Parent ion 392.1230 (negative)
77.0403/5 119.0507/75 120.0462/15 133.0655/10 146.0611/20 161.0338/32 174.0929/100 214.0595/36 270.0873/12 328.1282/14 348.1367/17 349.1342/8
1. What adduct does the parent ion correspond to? [M-H]-
2. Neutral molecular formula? C19H18F3N3O3
3. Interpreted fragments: 214.0595 C9H7F3N3-, 174.0929 C11H12NO-, 161.0338 C6H4F3N2-
4. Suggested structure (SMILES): O=C(O)c1cccc(C(=O)NC2CCN(c3ccc(C(F)(F)F)cn3)CC2)c1
5. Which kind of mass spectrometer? Bruker timsTOF Pro 2
6. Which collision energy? 40 eV
7. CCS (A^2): 205.2
